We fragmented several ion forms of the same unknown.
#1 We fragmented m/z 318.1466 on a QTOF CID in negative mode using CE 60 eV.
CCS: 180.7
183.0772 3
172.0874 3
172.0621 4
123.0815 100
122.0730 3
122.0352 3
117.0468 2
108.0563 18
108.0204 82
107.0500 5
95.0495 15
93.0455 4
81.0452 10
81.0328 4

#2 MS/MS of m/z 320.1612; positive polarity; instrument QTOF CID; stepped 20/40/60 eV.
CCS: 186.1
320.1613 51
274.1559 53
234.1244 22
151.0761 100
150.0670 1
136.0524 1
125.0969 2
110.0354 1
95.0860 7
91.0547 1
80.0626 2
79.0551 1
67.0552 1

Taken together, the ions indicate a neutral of 319.1539 from 318.1466 as [M-H]-; 319.1539 from 320.1612 as [M+H]+.
Question: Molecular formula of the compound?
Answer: C16H21N3O4
Question: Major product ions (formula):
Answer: from the [M-H]- precursor, 123.0815 C8H11O-; 108.0563 C5H6N3-; 108.0204 C4H2N3O-; 107.0500 C7H7O-; 95.0495 C6H7O-
Question: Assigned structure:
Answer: CCc1cc(C(=O)Nc2cnn(C(C)(C)C(=O)O)c2)oc1CC
Question: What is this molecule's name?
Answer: 2-[4-(4,5-diethylfuran-2-amido)-1H-pyrazol-1-yl]-2-methylpropanoic acid
